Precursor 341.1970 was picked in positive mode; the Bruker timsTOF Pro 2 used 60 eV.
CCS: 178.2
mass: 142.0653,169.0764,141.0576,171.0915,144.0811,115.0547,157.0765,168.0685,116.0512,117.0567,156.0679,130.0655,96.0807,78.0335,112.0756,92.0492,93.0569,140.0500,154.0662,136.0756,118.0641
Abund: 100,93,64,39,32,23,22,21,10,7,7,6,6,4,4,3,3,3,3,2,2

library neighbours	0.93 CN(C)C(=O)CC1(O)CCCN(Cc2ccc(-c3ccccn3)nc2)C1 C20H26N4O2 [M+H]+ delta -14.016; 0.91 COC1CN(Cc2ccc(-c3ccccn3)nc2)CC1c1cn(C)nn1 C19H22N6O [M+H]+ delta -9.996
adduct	[M+H]+
neutral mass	340.1899
formula	C19H24N4O2
smiles	CNC(=O)CC1(O)CCCN(Cc2ccc(-c3ccccn3)nc2)C1
